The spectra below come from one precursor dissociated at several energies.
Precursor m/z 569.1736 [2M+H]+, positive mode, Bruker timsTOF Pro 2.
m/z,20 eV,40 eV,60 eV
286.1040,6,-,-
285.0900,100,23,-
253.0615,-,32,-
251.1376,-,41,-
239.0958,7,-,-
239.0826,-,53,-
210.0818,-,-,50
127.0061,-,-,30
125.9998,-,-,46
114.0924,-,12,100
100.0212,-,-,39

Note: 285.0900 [C12H17N2O4S+] is the top peak at low CE, replaced by 114.0924 [C6H12NO+] once the energy is high.
{"formula": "C12H16N2O4S", "smiles": "COCC1(C(=O)O)CCCN1C(=O)c1scnc1C"}
